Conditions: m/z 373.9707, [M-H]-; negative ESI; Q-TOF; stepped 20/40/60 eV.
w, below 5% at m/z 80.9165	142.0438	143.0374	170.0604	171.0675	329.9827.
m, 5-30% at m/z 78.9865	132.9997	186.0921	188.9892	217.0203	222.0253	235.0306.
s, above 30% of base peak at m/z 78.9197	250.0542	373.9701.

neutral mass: 374.9776
precursor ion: C13H13BrNO5S-
fragments: 329.9827 C12H13BrNO3S-; 250.0542 C12H12NO3S-; 235.0306 C11H9NO3S-; 217.0203 C11H7NO2S-; 188.9892 C9H3NO2S-; 78.9865 CH3O2S-; 78.9197 Br-
neutral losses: CO2 (carbon dioxide) to 329.9827
diagnostic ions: 78.9197 = bromide
formula: C13H14BrNO5S
rdbe: 7
groups: carboxylic acid, amide, benzene ring, pyrrolidine, aryl bromide
smiles: CS(=O)(=O)c1cc(C(=O)N2CCCC2C(=O)O)ccc1Br
